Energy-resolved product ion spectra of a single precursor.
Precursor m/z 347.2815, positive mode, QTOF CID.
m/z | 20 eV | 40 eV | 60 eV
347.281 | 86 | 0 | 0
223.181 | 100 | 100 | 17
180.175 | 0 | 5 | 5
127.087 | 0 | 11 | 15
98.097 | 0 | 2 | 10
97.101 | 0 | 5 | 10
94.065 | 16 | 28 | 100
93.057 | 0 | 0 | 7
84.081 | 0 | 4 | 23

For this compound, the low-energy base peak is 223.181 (C13H23N2O+) and the high-energy base peak is 94.065 (C6H8N+).
- How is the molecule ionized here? [M+H]+
- Assign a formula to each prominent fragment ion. 223.181 C13H23N2O+; 127.087 C6H11N2O+; 98.097 C6H12N+; 97.101 C7H13+; 94.065 C6H8N+; 84.081 C5H10N+
- Molecular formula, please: C20H34N4O
- Structure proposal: CN(Cc1cccn1C)C(=O)NC1CCN(CC2CCCCC2)CC1
